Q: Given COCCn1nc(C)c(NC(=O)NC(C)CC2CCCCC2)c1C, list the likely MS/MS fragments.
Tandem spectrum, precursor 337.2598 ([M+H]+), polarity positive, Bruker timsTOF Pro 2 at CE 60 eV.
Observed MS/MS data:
(80.0497, 0.16)
(93.0450, 0.05)
(94.0662, 0.12)
(95.0606, 0.34)
(97.0400, 0.05)
(109.0764, 0.07)
(119.0603, 0.09)
(121.0399, 0.19)
(121.0764, 0.17)
(122.0477, 0.15)
(122.0838, 0.05)
(123.0556, 0.21)
(136.0507, 0.05)
(136.0874, 0.07)
(137.0715, 0.06)
(138.0664, 0.33)
(147.0554, 0.11)
(149.0589, 0.08)
(164.0825, 1.00)
(196.1084, 0.24)
